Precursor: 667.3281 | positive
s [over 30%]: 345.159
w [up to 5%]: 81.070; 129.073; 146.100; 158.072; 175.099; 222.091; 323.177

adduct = [2M+Na]+
neutral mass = 322.1693
formula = C17H23FN2O3
rdbe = 7
groups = amide, benzene ring, aryl fluoride
smiles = CC(C)(C)C(=O)Nc1ccc(F)c(C(=O)NC2CCCOC2)c1
name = 5-(2,2-dimethylpropanamido)-2-fluoro-N-(oxan-3-yl)benzamide
instrument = Bruker timsTOF Pro 2
collision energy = stepped 20/40/60 eV
ccs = 256.6
